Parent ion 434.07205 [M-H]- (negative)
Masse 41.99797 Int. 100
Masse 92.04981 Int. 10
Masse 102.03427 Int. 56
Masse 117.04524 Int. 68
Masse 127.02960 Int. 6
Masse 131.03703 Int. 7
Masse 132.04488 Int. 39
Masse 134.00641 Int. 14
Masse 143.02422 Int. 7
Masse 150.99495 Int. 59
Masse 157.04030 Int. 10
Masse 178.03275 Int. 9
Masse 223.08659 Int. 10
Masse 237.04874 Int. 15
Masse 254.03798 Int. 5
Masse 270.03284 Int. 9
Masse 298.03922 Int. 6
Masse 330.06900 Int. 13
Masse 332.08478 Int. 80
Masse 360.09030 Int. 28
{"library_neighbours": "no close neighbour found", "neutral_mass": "435.0808", "formula": "C23H18ClN3O2S", "fragments": "360.09030 C21H15ClN3O-; 237.04874 C14H9N2S-; 134.00641 C7H4NS-; 132.04488 C8H6NO-; 117.04524 C7H5N2-; 102.03427 C7H4N-; 92.04981 C6H6N-; 41.99797 CNO-", "name": "N'-(4-chlorobenzylidene)-4-(4-oxo-2-phenyl-1,3-thiazolidin-3-yl)benzohydrazide", "smiles": "O=C(NN=Cc1ccc(Cl)cc1)c1ccc(N2C(=O)CSC2c2ccccc2)cc1", "instrument": "Orbitrap ID-X", "collision_energy": "NCE 60"}
